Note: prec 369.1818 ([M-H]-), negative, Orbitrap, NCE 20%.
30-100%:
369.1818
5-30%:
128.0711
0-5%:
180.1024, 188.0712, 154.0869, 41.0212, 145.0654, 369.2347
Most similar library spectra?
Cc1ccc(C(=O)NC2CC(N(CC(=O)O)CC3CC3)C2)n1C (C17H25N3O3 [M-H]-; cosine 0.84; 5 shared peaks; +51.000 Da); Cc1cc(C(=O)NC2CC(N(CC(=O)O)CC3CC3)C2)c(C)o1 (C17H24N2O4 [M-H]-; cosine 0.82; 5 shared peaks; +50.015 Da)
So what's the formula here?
C21H26N2O4
Can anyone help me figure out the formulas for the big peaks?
188.0712 C11H10NO2-; 180.1024 C10H14NO2-; 128.0711 C6H10NO2-
Unsaturation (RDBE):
10
Which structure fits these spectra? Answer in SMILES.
N(CC(=O)O)(CC1CC1)C1CC(NC(=O)c2coc3cc(C)c(C)cc23)C1
